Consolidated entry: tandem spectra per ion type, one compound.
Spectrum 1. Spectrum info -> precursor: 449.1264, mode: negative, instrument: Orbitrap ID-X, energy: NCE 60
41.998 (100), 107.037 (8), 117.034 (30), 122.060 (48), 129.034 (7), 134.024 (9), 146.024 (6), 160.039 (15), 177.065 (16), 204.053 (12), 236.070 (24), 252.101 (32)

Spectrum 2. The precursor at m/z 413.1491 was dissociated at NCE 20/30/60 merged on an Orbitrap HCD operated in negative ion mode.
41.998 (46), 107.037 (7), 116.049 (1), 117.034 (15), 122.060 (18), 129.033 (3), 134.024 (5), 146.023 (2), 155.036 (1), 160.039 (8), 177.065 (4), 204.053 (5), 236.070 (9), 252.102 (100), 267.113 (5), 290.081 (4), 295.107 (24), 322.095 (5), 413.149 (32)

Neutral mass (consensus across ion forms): 414.1570 from 449.1264 as [M+Cl]-, 414.1564 from 413.1491 as [M-H]-
Q: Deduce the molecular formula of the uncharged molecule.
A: C25H22N2O4
Q: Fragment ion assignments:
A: from the [M-H]- precursor, 295.107 C17H15N2O3-, 252.102 C16H14NO2-, 122.060 C7H8NO-, 117.034 C8H5O-, 41.998 CNO-
Q: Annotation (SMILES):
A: COc1cccc(NC(=O)C(Cc2ccccc2)NC(=O)c2cc3ccccc3o2)c1
Q: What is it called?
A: EiM08-08779
